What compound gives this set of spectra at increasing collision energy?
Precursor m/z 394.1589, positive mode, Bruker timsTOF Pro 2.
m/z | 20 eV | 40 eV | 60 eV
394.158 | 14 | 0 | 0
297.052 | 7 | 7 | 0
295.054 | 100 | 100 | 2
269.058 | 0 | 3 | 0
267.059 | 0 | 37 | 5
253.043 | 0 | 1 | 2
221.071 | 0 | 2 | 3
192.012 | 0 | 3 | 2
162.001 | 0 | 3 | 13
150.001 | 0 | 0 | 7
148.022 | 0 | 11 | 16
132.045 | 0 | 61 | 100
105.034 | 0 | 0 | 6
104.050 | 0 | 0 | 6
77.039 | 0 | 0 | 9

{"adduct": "[M+H]+", "fragments": "295.054 C16H11N2O2S+; 267.059 C15H11N2OS+; 162.001 C8H4NOS+", "formula": "C22H23N3O2S", "smiles": "O=C(CSc1nc2ccccc2c(=O)n1-c1ccccc1)NC1CCCCC1"}
